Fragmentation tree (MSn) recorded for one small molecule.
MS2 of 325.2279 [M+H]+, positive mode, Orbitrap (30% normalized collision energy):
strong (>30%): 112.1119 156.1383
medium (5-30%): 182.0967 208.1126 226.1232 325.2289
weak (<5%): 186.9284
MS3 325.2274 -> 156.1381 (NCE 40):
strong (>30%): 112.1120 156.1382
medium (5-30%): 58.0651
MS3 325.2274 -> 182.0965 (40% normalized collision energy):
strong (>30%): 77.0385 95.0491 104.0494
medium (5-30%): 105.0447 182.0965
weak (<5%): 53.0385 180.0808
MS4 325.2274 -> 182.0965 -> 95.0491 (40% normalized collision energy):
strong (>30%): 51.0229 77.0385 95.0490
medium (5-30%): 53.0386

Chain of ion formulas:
C21H29N2O+ -(C12H11N)-> C9H18NO+
C21H29N2O+ -(C8H17NO)-> C13H12N+
Question: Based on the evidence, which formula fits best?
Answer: C21H28N2O
Question: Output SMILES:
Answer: OC(CN1CCCCCC1)CN(c1ccccc1)c1ccccc1
